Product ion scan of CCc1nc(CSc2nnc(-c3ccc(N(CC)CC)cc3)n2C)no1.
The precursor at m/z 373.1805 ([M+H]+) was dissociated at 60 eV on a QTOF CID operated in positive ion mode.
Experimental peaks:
Mid: [131.0609, 175.1232, 187.1233, 188.1196, 191.0566, 204.0470, 229.1453, 233.0862]
High: [159.0922, 189.1388, 217.0549, 218.0626, 219.0704, 247.1016, 261.1174]
